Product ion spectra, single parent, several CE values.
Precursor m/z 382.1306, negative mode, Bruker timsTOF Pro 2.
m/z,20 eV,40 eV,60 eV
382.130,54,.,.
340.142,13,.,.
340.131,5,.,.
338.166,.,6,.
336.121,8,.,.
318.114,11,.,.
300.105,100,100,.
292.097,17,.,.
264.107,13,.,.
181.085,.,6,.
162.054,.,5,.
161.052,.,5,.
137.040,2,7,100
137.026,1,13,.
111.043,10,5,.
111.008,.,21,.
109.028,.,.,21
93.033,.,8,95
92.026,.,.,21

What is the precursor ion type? [M+HCOO]-. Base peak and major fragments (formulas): 111.043 C6H7O2-, 111.008 C5H3O3-, 109.028 C6H5O2-, 93.033 C6H5O-, 92.026 C6H4O-. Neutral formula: C17H20FNO5. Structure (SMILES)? O=C(C1=CC(O)C(O)C(O)C1)N1CCOC(c2cccc(F)c2)C1. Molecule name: (1R,2S,3R)-5-[2-(3-fluorophenyl)morpholine-4-carbonyl]cyclohex-4-ene-1,2,3-triol.
